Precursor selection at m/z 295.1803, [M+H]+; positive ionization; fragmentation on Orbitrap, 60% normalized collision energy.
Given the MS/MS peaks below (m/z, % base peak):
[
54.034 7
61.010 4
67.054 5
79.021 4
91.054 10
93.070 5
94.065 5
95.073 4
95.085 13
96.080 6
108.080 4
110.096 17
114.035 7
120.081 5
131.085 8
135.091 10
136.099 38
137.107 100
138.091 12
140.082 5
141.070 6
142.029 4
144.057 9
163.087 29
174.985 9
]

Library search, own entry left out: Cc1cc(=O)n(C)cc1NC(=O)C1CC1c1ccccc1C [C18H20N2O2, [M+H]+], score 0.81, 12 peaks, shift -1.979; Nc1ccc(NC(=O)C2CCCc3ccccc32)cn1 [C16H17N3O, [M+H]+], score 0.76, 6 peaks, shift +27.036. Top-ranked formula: C19H22N2O. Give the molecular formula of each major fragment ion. 163.087 C9H11N2O+, 144.057 C10H8O+, 137.107 C8H13N2+, 136.099 C8H12N2+, 135.091 C8H11N2+, 131.085 C10H11+, 91.054 C7H7+, 54.034 C3H4N+. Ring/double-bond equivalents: 10. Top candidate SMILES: Cc1cc(C)c(NC(=O)C2CC2c2ccccc2C)c(C)n1.
